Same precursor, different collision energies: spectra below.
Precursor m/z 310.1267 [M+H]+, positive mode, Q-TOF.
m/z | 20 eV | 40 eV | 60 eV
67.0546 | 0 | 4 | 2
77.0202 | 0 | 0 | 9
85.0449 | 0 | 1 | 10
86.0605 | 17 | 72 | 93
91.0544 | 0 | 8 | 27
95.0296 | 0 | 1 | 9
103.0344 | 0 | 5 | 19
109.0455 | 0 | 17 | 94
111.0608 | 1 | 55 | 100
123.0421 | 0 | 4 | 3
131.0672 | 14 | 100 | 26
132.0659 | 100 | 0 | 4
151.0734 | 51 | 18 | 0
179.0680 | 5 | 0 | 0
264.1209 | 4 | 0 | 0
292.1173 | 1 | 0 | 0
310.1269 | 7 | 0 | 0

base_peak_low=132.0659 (C5H10NO3+); base_peak_high=111.0608 (C7H8F+)
Question: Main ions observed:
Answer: 151.0734 C7H10F3+; 132.0659 C5H10NO3+; 131.0672 C7H9F2+; 111.0608 C7H8F+; 103.0344 C5H5F2+; 91.0544 C7H7+; 86.0605 C4H8NO+; 85.0449 C5H6F+
Question: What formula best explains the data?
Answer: C13H18F3NO4
Question: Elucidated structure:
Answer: OC(=O)C1COCCN1C(=O)C1CCCC(C(F)(F)F)C1
